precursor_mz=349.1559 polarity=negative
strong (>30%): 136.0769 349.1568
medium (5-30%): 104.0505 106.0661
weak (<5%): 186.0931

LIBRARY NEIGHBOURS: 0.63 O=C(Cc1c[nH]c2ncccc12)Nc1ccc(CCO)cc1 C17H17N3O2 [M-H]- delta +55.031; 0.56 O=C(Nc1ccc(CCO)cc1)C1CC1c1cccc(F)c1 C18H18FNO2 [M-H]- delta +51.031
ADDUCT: [M-H]-
NEUTRAL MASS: 350.1630
CANDIDATE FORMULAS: C21H22N2O3 (+0.4 ppm), C18H26ClF3O (+2.1 ppm), C15H28Cl2N4O (-2.4 ppm); 56 CHNOPSFCl formulas within 10 ppm
FORMULA: C21H22N2O3
SMILES: COCc1ccc(NC(=O)CCCc2ncc(-c3ccccc3)o2)cc1
INSTRUMENT: Bruker timsTOF Pro 2
COLLISION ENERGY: 20 eV
CCS: 193.3
